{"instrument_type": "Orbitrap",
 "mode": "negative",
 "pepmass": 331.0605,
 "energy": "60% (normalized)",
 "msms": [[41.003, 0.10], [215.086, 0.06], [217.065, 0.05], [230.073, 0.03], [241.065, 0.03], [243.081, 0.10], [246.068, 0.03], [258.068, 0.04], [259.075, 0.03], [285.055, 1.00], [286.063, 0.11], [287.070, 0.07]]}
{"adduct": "[M-H]-", "formula": "C20H12O5", "fragments": "286.063 C19H10O3-, 285.055 C19H9O3-, 243.081 C18H11O-", "class": "Organoheterocyclic compounds > Benzopyrans > 1-benzopyrans", "smiles": "O=C1OC2(c3ccc(O)cc3Oc3cc(O)ccc32)c2ccccc21", "name": "fluorescein"}
